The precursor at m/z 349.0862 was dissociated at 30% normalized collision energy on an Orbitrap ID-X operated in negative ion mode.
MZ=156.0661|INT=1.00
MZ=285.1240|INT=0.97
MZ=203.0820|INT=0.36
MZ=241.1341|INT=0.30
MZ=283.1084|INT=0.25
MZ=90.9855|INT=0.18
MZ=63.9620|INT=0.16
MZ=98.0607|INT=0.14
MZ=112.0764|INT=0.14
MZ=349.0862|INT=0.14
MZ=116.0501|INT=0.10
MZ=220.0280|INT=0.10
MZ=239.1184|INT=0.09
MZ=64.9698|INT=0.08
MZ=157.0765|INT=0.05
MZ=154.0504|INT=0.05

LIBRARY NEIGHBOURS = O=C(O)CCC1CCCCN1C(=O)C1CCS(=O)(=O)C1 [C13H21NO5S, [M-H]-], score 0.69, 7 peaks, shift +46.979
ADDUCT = [M-H]-
CANDIDATE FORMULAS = C16H18N2O5S (-0.5 ppm), C8H20ClFN6O4S (-1.3 ppm), C17H14N6OS (-4.3 ppm); 56 CHNOPSFCl formulas within 5 ppm
FORMULA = C16H18N2O5S
SMILES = O=C(NC(Cc1c[nH]c2ccccc12)C(=O)O)C1CCS(=O)(=O)C1
